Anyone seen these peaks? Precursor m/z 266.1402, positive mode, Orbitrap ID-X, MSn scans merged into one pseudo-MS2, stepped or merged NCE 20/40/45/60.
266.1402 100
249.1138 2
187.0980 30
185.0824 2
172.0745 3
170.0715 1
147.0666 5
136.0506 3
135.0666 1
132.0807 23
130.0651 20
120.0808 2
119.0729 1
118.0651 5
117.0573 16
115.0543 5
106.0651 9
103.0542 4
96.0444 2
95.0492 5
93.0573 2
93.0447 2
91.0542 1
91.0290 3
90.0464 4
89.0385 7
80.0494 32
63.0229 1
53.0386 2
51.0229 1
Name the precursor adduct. [M+H]+. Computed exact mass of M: 265.1327. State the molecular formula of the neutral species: C15H15N5. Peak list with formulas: 187.0980 C10H11N4+; 132.0807 C9H10N+; 130.0651 C9H8N+; 118.0651 C8H8N+; 117.0573 C8H7N+; 106.0651 C7H8N+; 89.0385 C7H5+; 80.0494 C5H6N+. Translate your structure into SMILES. N#Cc1cc(C)nc(N2CCCC2c2cccnc2)n1.
